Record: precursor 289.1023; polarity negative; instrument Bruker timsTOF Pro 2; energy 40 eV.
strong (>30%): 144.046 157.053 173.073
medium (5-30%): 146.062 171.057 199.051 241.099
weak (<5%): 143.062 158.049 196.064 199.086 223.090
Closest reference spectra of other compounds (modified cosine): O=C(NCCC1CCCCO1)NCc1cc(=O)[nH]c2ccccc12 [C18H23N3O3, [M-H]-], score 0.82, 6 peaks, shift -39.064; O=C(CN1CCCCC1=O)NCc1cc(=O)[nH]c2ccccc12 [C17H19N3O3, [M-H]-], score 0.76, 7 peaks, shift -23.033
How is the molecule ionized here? [M-H]-
What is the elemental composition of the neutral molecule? C15H18N2O2S
Annotated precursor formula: C15H17N2O2S-
Groups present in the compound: amide; thioether; benzene ring; pyridine
Structure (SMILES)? CSC(C)CC(=O)NCc1cc(=O)[nH]c2ccccc12
